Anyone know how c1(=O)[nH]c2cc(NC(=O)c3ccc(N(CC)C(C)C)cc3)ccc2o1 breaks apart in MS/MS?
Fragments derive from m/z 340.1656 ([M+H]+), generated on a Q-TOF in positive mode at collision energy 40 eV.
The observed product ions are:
93.0576 (48) = C6H7N+
94.0657 (134) = C6H8N+
120.0450 (625) = C7H6NO+
120.0815 (78) = C8H10N+
122.0971 (257) = C8H12N+
148.0763 (1000) = C9H10NO+
149.0353 (152) = C7H5N2O2+
298.1192 (63) = C16H16N3O3+
CCS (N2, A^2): 194.3
